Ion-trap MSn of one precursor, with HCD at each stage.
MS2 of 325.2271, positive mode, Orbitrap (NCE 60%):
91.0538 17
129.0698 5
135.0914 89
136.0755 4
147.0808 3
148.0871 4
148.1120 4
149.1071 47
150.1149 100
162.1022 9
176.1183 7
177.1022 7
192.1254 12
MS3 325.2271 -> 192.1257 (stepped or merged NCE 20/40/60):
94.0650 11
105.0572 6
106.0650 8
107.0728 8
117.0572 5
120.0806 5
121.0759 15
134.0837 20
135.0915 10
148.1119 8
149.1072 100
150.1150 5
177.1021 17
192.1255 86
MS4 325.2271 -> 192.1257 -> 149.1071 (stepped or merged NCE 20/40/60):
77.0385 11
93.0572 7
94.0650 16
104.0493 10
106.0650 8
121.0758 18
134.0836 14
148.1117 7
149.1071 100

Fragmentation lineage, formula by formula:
C21H29N2O+ -(C10H13)-> C11H16N2O+ -(C2H3O)-> C9H13N2+
Determine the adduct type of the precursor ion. [M+H]+
Proposed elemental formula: C21H28N2O
Which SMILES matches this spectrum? CCN(CC)c1ccc(NC(=O)CCCc2ccccc2)c(C)c1
